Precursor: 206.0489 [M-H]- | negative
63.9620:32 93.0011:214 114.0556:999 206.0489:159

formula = C7H13NO4S
fragments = 114.0556 C5H8NO2-, 93.0011 C2H5O2S-, 63.9620 O2S-
rdbe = 2
groups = carboxylic acid; sulfonamide; pyrrolidine
name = N-(ethylsulfonyl)-DL-proline
smiles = CCS(=O)(=O)N1CCCC1C(=O)O
instrument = Orbitrap ID-X
collision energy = NCE 20%
